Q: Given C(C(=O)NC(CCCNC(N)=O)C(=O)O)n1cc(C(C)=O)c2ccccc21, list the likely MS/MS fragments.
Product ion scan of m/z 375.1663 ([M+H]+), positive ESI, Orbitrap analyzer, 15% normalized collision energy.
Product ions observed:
s [>30%]: 316.130, 333.156, 358.140, 272.139
m [5-30%]: 200.071, 315.145, 375.166, 113.071, 332.161, 298.119, 270.124
w [<5%]: 172.076, 127.087, 70.065, 290.150
